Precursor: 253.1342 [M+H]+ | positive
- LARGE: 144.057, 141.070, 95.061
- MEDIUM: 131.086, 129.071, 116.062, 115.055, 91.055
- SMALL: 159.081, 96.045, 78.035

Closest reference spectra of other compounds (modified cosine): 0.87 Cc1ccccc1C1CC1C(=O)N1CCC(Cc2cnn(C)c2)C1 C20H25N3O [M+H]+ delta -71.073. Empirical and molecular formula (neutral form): C16H16N2O. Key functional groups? amide, benzene ring, pyridine. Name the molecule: 2-methyl-3-phenyl-N-(pyridin-4-yl)cyclopropane-1-carboxamide. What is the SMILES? CC1C(C(=O)Nc2ccncc2)C1c1ccccc1. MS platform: Bruker timsTOF Pro 2. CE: 40 eV. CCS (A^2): 171.3.
